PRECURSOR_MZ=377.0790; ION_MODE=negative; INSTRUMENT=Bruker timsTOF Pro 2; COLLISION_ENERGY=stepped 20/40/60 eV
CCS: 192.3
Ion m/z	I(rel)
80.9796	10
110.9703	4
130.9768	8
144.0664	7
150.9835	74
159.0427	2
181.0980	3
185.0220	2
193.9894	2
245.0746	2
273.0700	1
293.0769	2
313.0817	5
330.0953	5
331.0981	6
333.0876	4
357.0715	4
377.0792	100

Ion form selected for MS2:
[M-H]-
Peak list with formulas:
333.0876 C14H16F3N2O2S-; 313.0817 C14H15F2N2O2S-; 150.9835 C5H2F3S-; 130.9768 C5HF2S-; 80.9796 C4HS-
What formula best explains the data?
C15H17F3N2O4S
Calc. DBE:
7
Putative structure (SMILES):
CC(C)C(C(=O)O)N1CCC(NC(=O)c2cscc2C(F)(F)F)C1=O
Compound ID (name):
3-methyl-2-{2-oxo-3-[4-(trifluoromethyl)thiophene-3-amido]pyrrolidin-1-yl}butanoic acid
